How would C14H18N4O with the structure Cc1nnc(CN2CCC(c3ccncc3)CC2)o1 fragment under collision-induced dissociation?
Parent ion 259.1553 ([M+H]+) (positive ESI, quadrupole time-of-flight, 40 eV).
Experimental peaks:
70.066 4
80.051 11
94.066 6
96.082 8
108.082 2
117.059 15
120.082 6
130.066 28
132.082 42
144.082 18
146.095 10
147.094 4
159.092 5
160.100 49
174.116 4
175.124 100
Collision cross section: 160.0
